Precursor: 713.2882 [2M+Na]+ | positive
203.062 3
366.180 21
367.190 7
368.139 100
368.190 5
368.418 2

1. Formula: C18H20FN3O3
2. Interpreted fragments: 203.062 C11H8FN2O+
3. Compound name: 4-[1-(4-fluorophenyl)-4-methyl-1H-pyrazole-3-amido]cyclohexane-1-carboxylic acid
4. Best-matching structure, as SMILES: Cc1cn(-c2ccc(F)cc2)nc1C(=O)NC1CCC(C(=O)O)CC1
5. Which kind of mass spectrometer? Bruker timsTOF Pro 2
6. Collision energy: 60 eV
7. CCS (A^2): 272.6
